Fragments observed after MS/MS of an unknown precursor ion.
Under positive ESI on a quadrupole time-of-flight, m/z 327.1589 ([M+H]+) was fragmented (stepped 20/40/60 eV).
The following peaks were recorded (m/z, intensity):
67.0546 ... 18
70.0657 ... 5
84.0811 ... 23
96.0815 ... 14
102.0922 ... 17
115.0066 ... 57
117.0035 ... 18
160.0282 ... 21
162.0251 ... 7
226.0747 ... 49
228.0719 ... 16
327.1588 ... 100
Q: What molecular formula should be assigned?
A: C15H23ClN4O2
Q: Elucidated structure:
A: COC1CCN(C2CCCC2NC(=O)Cn2cc(Cl)cn2)C1
